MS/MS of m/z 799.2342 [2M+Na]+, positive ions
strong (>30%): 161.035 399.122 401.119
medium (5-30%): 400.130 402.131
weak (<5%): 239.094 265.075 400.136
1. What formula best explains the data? C18H20N4O4S
2. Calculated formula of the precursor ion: C36H40N8NaO8S2+
3. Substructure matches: amide; sulfonamide; benzene ring; pyrimidine
4. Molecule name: 7-[(1-acetyl-2,3-dihydro-1H-indol-6-yl)sulfonyl]-3-methyl-3H,4H,5H,6H,7H,8H-pyrido[3,4-d]pyrimidin-4-one
5. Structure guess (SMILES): CC(=O)N1CCc2ccc(S(=O)(=O)N3CCc4c(ncn(C)c4=O)C3)cc21
6. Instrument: Bruker timsTOF Pro 2
7. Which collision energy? 40 eV
